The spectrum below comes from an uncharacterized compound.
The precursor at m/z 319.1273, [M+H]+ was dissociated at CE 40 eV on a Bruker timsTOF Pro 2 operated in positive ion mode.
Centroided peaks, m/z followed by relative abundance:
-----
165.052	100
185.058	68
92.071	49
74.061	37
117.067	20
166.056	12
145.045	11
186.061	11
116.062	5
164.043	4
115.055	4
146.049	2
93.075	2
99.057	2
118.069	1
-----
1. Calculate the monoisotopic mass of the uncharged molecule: 318.1191
2. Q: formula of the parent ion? C14H18F3N2O3+
3. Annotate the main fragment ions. 185.058 C10H8F3+; 145.045 C10H6F+; 117.067 C4H9N2O2+; 92.071 C3H10NO2+; 74.061 C3H8NO+
4. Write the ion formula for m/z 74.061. C3H8NO+
5. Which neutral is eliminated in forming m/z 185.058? C4H10N2O3
6. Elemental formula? C14H17F3N2O3
7. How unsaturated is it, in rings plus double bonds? 6
8. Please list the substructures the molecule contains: alcohol, urea, benzene ring, trifluoromethyl
9. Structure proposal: O=C(NC(CO)CO)NC1(C(F)(F)F)CCc2ccccc21
